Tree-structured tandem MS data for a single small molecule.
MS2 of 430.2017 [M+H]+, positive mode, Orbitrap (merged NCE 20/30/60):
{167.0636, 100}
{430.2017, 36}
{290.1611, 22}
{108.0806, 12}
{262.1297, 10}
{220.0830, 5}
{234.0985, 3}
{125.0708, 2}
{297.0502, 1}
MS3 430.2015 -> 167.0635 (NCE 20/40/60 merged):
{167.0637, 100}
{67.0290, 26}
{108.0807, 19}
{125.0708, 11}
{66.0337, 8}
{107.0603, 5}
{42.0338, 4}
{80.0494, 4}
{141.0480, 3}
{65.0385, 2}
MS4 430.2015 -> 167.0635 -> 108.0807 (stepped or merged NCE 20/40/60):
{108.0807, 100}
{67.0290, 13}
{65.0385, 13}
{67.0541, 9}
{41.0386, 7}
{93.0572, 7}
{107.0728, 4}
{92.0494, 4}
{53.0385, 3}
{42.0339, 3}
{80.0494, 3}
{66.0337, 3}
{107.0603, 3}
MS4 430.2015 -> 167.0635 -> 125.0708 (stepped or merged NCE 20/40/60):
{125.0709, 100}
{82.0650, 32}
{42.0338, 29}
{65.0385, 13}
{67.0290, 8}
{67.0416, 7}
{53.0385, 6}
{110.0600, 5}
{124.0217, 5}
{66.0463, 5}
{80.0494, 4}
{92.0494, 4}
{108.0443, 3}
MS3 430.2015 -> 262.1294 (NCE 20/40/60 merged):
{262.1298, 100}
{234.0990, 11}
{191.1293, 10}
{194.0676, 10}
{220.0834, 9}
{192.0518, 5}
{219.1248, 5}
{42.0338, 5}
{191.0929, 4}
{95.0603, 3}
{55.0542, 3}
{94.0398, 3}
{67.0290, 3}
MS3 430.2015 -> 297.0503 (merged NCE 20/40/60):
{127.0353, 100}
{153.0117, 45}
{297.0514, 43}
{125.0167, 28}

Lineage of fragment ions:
C20H28N7O2S+ -(C12H17N5O2)-> C8H11N2S+ -(CHNS)-> C7H10N+
C20H28N7O2S+ -(C8H12N2S)-> C12H16N5O2+
FORMULA	C20H27N7O2S
SMILES	Cc1cc(C)nc(SCCn2c(N3CCC(C)CC3)nc3c2c(=O)[nH]c(=O)n3C)n1
